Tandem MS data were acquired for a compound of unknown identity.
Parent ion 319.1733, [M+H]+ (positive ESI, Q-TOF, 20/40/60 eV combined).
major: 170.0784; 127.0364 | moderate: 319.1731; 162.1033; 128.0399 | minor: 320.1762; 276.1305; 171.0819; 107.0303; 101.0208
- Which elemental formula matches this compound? C17H20F2N4
- Propose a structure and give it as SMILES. CN(Cc1ccc(F)c(F)c1)Cc1nnc(C2CC2)n1C1CC1
